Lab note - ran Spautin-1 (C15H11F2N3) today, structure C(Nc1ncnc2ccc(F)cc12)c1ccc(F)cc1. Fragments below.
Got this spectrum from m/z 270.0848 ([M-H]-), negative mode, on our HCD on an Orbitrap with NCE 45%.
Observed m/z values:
>30%: m/z 160.0312
5-30%: m/z 120.0251 147.0361 149.0517 270.0840
